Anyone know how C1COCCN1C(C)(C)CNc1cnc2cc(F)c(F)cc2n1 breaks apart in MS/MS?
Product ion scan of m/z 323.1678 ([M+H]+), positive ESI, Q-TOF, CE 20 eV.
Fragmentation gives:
over 30%: 323.1685 [C16H21F2N4O+]; 236.0998 [C12H12F2N3+]
5 to 30%: 88.0762 [C4H10NO+]
up to 5%: 142.1240 [C8H16NO+]
Collision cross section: 170.2
